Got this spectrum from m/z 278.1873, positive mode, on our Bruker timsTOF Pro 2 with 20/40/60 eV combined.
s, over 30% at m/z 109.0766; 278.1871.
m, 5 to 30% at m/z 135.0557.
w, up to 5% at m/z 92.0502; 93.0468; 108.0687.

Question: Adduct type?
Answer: [M+H]+
Question: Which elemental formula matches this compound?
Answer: C15H23N3O2
Question: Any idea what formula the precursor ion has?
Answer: C15H24N3O2+
Question: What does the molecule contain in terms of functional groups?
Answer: urea; pyridine
Question: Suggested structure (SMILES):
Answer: Cc1cc(NC(=O)NC2CC(C)(C)OC2(C)C)ccn1
